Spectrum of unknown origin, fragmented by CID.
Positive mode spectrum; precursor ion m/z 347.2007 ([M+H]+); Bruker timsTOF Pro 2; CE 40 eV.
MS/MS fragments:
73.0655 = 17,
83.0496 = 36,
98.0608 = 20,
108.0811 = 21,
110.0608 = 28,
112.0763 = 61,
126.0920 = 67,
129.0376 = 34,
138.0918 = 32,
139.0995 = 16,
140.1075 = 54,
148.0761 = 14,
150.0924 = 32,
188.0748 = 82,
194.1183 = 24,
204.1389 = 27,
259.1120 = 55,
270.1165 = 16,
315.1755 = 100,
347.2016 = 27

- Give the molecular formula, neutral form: C16H30N2O4S
- Please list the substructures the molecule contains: amide; methoxy; morpholine
- Molecular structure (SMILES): CCN=S1(=O)CCC2(CC1)CN(C(=O)CC(C)(C)OC)CCO2
- Name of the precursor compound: 9-(ethylimino)-4-(3-methoxy-3-methylbutanoyl)-1-oxa-9lambda6-thia-4-azaspiro[5.5]undecan-9-one
